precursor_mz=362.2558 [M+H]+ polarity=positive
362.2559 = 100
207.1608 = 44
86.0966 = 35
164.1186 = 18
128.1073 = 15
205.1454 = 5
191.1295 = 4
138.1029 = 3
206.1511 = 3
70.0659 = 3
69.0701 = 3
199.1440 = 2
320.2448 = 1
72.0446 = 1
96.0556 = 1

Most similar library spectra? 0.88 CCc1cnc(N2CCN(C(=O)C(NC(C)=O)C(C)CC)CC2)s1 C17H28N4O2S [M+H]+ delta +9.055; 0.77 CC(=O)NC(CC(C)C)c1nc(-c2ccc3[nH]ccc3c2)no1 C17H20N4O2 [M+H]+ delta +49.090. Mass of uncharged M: 361.2478. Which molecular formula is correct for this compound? C19H31N5O2. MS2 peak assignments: 207.1608 C11H19N4+; 205.1454 C11H17N4+; 191.1295 C10H15N4+; 164.1186 C9H14N3+; 138.1029 C7H12N3+; 128.1073 C7H14NO+; 86.0966 C5H12N+. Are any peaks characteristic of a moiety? 86.0966 = leucine/isoleucine immonium. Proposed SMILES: CCC(C)C(NC(C)=O)C(=O)N1CCn2c(C3CCCC3)nnc2C1C. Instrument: Bruker timsTOF Pro 2. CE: 20/40/60 eV combined. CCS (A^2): 189.2.
